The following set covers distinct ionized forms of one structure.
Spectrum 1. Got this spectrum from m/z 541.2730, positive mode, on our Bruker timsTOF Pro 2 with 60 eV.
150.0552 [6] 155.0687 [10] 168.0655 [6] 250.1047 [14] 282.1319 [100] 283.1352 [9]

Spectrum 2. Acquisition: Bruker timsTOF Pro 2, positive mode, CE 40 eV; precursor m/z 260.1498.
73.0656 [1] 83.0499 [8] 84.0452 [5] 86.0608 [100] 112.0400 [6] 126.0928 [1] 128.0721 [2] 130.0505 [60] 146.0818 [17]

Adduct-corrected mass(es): 259.1419 from 541.2730 as [2M+Na]+; 259.1425 from 260.1498 as [M+H]+.
Formula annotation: C12H21NO5
Exercise: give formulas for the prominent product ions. from the [M+H]+ precursor, 146.0818 C6H12NO3+; 130.0505 C5H8NO3+; 112.0400 C5H6NO2+; 86.0608 C4H8NO+; 83.0499 C5H7O+
Molecular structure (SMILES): COC(C)(C)CC(=O)N1CCOCC1CC(=O)O
Compound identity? 2-[4-(3-methoxy-3-methylbutanoyl)morpholin-3-yl]acetic acid
